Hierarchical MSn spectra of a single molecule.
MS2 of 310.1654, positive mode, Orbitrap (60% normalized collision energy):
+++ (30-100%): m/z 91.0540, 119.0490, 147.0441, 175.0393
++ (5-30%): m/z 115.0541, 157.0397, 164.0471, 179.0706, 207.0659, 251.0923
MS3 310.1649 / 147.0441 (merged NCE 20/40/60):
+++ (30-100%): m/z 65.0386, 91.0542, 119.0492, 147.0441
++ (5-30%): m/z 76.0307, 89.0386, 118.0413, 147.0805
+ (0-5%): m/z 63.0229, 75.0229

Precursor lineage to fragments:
C16H24NO5+, minus C7H17NO3 gives C9H7O2+
Q: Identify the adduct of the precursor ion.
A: [M]+
Q: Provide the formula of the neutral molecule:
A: C16H24NO5+
Q: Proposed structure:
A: COc1cc(C=CC(=O)OCC[N+](C)(C)C)cc(OC)c1O
Q: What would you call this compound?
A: sinapine iodide
